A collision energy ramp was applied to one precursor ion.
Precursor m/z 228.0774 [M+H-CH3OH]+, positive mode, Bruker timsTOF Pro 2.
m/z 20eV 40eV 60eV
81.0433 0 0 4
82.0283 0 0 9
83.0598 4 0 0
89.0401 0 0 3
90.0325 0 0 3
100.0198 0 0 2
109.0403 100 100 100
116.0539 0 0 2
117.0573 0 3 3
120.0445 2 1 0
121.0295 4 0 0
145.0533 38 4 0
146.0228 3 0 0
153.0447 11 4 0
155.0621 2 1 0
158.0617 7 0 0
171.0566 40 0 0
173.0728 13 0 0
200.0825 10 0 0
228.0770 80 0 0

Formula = C13H13N3O3
Smiles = COC(=O)c1cccc(NC(=O)c2cnn(C)c2)c1
Name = methyl 3-(1-methyl-1H-pyrazole-4-amido)benzoate
